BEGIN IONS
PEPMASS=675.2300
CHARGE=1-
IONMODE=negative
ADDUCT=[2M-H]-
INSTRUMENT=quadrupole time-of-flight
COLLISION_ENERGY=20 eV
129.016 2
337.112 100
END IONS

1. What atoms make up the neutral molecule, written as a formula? C15H16F2N4O3
2. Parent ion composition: C30H31F4N8O6-
3. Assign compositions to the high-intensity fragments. 337.112 C15H15F2N4O3-
4. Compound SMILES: O(CC(=O)N1CCCCC1c1nc(=O)[nH][nH]1)c1cc(F)cc(F)c1
